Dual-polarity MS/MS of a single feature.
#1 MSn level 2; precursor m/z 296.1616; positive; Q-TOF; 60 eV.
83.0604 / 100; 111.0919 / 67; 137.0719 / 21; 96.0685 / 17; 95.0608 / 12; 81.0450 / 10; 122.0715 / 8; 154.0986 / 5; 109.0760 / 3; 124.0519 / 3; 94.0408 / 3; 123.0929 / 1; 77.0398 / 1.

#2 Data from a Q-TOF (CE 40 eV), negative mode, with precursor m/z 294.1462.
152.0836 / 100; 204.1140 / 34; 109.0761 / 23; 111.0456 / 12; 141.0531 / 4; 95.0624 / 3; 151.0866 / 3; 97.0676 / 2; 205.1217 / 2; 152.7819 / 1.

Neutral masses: 295.1543 from 296.1616 as [M+H]+; 295.1535 from 294.1462 as [M-H]-.
formula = C14H21N3O4
fragments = from the [M+H]+ precursor, 137.0719 C7H9N2O+, 111.0919 C6H11N2+, 96.0685 C5H8N2+, 95.0608 C5H7N2+, 83.0604 C4H7N2+
smiles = C(=O)(NC1(CC(=O)O)CCOCC1)c1cc(CC)nn1C
